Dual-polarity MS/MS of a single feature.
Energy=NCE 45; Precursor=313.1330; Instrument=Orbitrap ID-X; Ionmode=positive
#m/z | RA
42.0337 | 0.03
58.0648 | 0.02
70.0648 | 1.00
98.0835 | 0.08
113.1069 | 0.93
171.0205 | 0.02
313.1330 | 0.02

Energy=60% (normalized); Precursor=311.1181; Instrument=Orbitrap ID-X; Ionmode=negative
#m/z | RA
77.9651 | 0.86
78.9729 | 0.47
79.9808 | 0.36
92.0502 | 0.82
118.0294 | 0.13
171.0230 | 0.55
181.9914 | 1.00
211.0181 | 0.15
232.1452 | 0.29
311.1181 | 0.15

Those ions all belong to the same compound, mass 312.1257 from 313.1330 as [M+H]+, 312.1254 from 311.1181 as [M-H]-.
Question: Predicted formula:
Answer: C13H20N4O3S
Question: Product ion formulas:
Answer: from the [M+H]+ precursor, 113.1069 C6H13N2+; 98.0835 C5H10N2+; 70.0648 C4H8N+; 42.0337 C2H4N+
Question: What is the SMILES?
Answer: CN1CCN(CC(=O)Nc2ccc(S(N)(=O)=O)cc2)CC1
